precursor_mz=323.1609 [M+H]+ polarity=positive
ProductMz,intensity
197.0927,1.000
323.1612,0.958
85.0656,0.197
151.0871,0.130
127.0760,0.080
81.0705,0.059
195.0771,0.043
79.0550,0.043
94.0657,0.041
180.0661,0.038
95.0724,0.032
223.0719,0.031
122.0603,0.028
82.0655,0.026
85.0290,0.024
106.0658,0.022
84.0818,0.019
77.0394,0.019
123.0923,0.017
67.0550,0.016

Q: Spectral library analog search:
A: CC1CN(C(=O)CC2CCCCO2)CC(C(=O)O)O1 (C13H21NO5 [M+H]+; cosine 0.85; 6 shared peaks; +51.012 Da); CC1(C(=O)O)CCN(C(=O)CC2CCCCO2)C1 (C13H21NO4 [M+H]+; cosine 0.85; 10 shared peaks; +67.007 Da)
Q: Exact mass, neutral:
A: 322.1529
Q: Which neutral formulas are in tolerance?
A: C9H22N8O3S (+0.2 ppm), C16H22N2O5 (+2.3 ppm), C14H24F2N2O2S (+3.0 ppm); 37 CHNOPSFCl formulas within 10 ppm
Q: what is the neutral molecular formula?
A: C16H22N2O5
Q: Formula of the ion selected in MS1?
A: C16H23N2O5+
Q: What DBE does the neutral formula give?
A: 7
Q: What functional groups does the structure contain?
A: carboxylic acid; amide; piperidine
Q: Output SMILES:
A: O=C(O)c1cc(C2CCN(C(=O)CC3CCCCO3)CC2)no1
Q: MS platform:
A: Bruker timsTOF Pro 2
Q: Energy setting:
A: stepped 20/40/60 eV
Q: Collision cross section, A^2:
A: 178.8
